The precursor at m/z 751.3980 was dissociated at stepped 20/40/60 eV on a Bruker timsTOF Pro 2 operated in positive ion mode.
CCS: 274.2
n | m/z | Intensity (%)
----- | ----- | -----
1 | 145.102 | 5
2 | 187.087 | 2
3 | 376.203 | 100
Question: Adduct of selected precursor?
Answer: [2M+H]+
Question: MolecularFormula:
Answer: C23H25N3O2
Question: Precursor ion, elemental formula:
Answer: C46H51N6O4+
Question: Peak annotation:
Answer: 376.203 C23H26N3O2+, 145.102 C11H13+
Question: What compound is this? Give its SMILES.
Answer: Cc1ccc(C(C(=O)NCc2cc(=O)n(-c3ccccc3)n2C)C2CC2)cc1
